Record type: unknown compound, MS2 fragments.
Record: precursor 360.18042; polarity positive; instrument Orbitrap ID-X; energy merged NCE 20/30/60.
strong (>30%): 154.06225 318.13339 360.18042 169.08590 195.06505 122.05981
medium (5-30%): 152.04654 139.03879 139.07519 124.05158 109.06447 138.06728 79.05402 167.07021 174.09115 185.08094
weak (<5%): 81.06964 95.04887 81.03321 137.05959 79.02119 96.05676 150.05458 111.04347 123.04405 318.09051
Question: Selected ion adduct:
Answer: [M+H]+
Question: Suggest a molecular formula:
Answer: C20H25NO5
Question: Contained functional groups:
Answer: amide; phenol; methoxy; benzene ring
Question: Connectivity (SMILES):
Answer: COc1cc(C(=O)Nc2cc(C)c(O)cc2C(C)C)cc(OC)c1OC
